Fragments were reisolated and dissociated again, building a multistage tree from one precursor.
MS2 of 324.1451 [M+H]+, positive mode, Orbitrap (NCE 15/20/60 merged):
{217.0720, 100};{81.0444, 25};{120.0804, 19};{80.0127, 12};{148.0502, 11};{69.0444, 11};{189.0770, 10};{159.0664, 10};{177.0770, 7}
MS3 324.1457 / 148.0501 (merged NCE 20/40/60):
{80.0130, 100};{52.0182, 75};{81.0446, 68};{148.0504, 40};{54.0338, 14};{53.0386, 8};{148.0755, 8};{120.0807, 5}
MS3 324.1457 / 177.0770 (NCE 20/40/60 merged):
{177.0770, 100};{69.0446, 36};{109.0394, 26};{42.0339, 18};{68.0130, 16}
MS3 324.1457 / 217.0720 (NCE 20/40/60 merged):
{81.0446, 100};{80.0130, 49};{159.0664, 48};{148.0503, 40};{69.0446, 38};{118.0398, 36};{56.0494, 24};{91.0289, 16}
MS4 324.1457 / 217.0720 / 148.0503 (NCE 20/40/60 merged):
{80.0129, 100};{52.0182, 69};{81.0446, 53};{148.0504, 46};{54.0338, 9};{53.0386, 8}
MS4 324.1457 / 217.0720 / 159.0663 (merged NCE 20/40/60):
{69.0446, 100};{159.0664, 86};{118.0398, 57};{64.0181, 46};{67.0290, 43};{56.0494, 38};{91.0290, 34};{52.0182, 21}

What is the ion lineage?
C17H18N5O2+, minus C10H12N2O gives C7H6N3O+
C17H18N5O2+, minus C9H9NO gives C8H9N4O+
C17H18N5O2+, minus C7H9N gives C10H9N4O2+, minus C3H3NO gives C7H6N3O+
C17H18N5O2+, minus C7H9N gives C10H9N4O2+, minus C2H2O2 gives C8H7N4+
1. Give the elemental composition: C17H17N5O2
2. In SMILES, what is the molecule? Cc1cccc(NC(=O)COc2cc(-n3cccn3)nc(C)n2)c1
